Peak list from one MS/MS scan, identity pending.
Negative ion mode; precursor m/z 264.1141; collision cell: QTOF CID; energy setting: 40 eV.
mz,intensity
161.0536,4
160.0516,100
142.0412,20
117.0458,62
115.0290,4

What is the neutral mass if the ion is [M-H]-? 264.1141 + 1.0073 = 265.1214 Da.
My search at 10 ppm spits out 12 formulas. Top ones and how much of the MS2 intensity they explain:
C16H15N3O -0.5 ppm, 98%
C13H16FN3O2 -4.8 ppm, 100%
C9H12FN9 +5.3 ppm, 100%
C14H20NO2P -6.7 ppm, 98%
C15H20ClNO -7.4 ppm, 96%
Fragment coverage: C16H15N3O equals C9H12FN9. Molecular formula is C16H15N3O (-0.5 ppm, RDBE 11).
Diagnostic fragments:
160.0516 C8H6N3O-, loss of C8H8
142.0412 C8H4N3-, loss of C8H10O
117.0458 C7H5N2-, loss of C9H9NO
115.0290 C7H3N2-, loss of C9H11NO
Proposed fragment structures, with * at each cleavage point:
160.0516 *Nc1nc2ccccc2c(=O)[nH]1
The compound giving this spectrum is 2-[(2-phenylethyl)amino]-3,4-dihydroquinazolin-4-one, C16H15N3O, SMILES O=c1[nH]c(NCCc2ccccc2)nc2ccccc12.
